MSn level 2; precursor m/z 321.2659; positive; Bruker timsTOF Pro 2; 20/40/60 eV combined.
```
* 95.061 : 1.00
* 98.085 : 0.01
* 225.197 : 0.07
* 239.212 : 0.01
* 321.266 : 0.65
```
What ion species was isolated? [M+H]+. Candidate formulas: C15H33FN4O2 (-0.4 ppm), C16H37N2O2P (-2.0 ppm), C18H32N4O (+3.2 ppm), C17H36O5 (+7.3 ppm), C11H29FN10 (+8.0 ppm); 7 CHNOPSFCl formulas within 10 ppm. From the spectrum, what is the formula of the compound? C18H32N4O. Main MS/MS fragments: 225.197 C13H25N2O+; 95.061 C5H7N2+. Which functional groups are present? alcohol; tertiary amine; pyrazole. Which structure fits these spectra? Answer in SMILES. C1CCN(CC(O)C2CCCCC2)CCN1Cc1cnn(C)c1.
